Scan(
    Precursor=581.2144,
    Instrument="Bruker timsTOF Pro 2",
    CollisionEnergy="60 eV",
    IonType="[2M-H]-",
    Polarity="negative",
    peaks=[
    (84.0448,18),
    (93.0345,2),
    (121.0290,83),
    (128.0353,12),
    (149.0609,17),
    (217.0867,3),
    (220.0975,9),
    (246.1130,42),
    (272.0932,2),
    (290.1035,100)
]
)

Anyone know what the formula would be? C15H17NO5. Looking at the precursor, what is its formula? C30H33N2O10-. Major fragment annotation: 290.1035 C15H16NO5-, 246.1130 C14H16NO3-, 220.0975 C12H14NO3-, 217.0867 C13H13O3-, 149.0609 C9H9O2-, 128.0353 C5H6NO3-, 121.0290 C7H5O2-, 84.0448 C4H6NO-. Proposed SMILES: O=C(O)C1CC1C(=O)NCCc1ccc2c(c1)OCCO2. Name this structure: 2-{[2-(2,3-dihydro-1,4-benzodioxin-6-yl)ethyl]carbamoyl}cyclopropane-1-carboxylic acid.
